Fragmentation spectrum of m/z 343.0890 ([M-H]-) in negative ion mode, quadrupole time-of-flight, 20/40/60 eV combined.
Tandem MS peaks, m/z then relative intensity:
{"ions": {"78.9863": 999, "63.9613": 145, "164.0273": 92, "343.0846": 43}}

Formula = C15H21ClN2O3S
Smiles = CC(CCS(C)(=O)=O)NC(=O)NC1CCc2c(Cl)cccc21
